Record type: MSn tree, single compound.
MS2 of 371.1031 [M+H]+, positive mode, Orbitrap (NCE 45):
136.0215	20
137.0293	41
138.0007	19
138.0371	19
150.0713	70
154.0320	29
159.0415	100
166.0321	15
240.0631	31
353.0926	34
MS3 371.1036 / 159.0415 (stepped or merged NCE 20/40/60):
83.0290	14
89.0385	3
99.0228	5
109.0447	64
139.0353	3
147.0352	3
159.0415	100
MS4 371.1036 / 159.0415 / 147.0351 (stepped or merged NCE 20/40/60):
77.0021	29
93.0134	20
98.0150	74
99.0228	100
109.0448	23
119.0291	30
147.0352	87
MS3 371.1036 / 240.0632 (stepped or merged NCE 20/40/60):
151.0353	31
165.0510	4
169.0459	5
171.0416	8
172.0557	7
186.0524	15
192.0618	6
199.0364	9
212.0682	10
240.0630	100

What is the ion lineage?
C17H18F3N2O2S+, minus C9H12N2O2S gives C8H6F3+
Chemical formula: C17H17F3N2O2S. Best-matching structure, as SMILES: CN(Cc1ccccc1C(F)(F)F)C(=O)c1cnc(C2CCCO2)s1.
